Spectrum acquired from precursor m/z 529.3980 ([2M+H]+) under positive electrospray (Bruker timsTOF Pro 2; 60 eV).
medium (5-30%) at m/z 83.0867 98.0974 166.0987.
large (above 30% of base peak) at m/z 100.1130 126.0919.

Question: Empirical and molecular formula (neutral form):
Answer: C14H24N4O
Question: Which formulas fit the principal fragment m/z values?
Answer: 126.0919 C7H12NO+; 100.1130 C6H14N+; 83.0867 C6H11+
Question: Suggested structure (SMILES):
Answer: Cc1[nH]ncc1CCCNC(=O)N1CCCCC1C
